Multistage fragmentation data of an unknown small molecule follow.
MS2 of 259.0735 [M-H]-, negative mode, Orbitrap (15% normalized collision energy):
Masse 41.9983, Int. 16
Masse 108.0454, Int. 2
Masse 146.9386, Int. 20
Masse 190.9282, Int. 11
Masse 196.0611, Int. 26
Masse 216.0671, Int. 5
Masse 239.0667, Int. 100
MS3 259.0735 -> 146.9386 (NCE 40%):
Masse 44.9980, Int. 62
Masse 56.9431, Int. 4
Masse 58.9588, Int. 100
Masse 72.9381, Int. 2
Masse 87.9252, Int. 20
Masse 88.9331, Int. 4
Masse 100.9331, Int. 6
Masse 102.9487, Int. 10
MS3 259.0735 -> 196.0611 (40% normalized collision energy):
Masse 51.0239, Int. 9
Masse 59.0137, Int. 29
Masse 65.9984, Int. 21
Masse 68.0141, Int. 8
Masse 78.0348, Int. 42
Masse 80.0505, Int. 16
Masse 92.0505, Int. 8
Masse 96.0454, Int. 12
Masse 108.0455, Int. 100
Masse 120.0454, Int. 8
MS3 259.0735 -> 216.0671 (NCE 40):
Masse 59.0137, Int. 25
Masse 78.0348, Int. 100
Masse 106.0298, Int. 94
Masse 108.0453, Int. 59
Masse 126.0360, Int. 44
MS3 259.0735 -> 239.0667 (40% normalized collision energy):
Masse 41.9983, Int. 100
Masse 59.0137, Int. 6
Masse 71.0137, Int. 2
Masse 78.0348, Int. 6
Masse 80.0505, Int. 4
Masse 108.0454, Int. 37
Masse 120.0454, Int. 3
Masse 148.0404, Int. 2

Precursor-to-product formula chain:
C10H12FN2O5- -(CH2FNO)-> C9H10NO4-
C10H12FN2O5- -(CHNO)-> C9H11FNO4-
C10H12FN2O5- -(FH)-> C10H11N2O5-
{"formula": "C10H13FN2O5", "class": "Pyrimidine nucleosides / Pyrimidine 2-deoxyribonucleosides", "smiles": "c1(=O)[nH]c(=O)ccn1C1OC(CO)C(O)C1(C)F"}
